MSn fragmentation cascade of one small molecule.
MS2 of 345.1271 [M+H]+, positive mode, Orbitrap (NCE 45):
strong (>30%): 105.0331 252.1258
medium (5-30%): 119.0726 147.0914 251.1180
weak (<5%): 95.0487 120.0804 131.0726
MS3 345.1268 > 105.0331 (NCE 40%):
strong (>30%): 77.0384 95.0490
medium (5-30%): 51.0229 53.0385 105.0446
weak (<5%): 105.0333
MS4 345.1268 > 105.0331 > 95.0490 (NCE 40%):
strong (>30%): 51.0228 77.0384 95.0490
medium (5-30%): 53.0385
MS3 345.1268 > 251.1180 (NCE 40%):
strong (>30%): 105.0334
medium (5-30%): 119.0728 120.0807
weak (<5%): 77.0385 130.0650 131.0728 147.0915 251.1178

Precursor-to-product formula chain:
C18H21N2O3S+ -(C11H16N2O2S)-> C7H5O+
C18H21N2O3S+ -(C2H6O2S)-> C16H15N2O+
{"formula": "C18H20N2O3S", "smiles": "CCS(=O)(=O)Nc1ccc2c(c1)CN(C(=O)c1ccccc1)CC2"}
